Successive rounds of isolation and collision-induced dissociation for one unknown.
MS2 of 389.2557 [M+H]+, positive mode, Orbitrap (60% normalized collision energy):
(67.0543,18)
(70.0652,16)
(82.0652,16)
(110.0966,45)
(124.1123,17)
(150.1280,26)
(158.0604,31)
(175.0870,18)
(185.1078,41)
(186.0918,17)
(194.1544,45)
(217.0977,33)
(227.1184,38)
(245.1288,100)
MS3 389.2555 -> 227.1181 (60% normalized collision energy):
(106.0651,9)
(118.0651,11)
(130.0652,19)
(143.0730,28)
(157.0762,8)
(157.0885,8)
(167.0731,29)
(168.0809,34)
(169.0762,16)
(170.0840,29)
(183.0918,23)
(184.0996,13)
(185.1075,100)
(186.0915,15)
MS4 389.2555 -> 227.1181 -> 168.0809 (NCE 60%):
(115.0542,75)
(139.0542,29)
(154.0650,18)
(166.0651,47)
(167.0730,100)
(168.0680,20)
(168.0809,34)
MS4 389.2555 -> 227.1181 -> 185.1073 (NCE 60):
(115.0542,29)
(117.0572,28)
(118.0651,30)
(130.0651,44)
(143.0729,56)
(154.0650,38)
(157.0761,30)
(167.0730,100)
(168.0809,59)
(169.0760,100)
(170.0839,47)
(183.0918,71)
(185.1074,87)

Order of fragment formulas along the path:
C21H33N4O3+ -(C7H18N2O2)-> C14H15N2O+ -(C2H5NO)-> C12H10N+
C21H33N4O3+ -(C7H18N2O2)-> C14H15N2O+ -(C2H2O)-> C12H13N2+
Question: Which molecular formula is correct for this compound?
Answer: C21H32N4O3
Question: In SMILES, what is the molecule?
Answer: CC(=O)Nc1ccc(C(=O)NCCCN2CCOCC2)c(N2CCCCC2)c1
Question: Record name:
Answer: 4-ACETAMIDO-N-[3-(MORPHOLIN-4-YL)PROPYL]-2-(PIPERIDIN-1-YL)BENZAMIDE
